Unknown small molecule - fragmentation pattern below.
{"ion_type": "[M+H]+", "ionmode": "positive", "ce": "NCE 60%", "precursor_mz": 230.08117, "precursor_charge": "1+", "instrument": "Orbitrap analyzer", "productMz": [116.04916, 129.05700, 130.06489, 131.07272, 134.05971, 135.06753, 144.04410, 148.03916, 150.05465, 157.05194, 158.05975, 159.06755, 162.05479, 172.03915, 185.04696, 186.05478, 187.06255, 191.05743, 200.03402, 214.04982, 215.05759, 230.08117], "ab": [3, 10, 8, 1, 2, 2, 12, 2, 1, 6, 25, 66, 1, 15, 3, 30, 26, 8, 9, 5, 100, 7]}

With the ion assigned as [M+H]+, the free molecule has mass 230.08117 - 1.0073 = 229.0739.
The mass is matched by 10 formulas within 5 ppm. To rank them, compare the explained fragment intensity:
C13H11NO3 0.0 ppm, 100%
C5H13ClFN5O2 -1.3 ppm, 58%
C7H12N5O2P +4.5 ppm, 55%
Most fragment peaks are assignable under C13H11NO3, so it is kept (0.0 ppm, RDBE 9).
Can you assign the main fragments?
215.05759 C12H9NO3+, loss of a methyl radical (CH3)
200.03402 C11H6NO3+, loss of C2H6
187.06255 C11H9NO2+, loss of C2H3O
186.05478 C11H8NO2+, loss of C2H4O
172.03915 C10H6NO2+, loss of C3H6O
158.05975 C10H8NO+, loss of C3H4O2
157.05194 C10H7NO+, loss of C3H5O2
Portions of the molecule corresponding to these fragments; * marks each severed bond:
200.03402 *Oc1ccc2c(O*)c3ccoc3nc2c1
Which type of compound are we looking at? Quinolines and derivatives
The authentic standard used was Evolitrine, C13H11NO3, SMILES COc1ccc2c(OC)c3ccoc3nc2c1.
